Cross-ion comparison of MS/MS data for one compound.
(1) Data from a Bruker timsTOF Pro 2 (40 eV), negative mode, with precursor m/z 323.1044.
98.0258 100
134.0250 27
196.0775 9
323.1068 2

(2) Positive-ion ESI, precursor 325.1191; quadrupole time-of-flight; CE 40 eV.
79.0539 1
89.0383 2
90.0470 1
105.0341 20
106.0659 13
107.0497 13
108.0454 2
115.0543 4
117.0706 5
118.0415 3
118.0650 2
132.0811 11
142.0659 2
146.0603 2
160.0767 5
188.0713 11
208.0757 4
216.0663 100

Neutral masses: 324.1117 from 323.1044 as [M-H]-; 324.1118 from 325.1191 as [M+H]+.
1. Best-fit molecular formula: C18H16N2O4
2. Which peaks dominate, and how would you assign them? from the [M-H]- precursor, 196.0775 C13H10NO-; 134.0250 C7H4NO2-; 98.0258 C4H4NO2-
3. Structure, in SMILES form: c1cc(C(=O)Nc2ccccc2O)ccc1CN1C(=O)CCC1=O
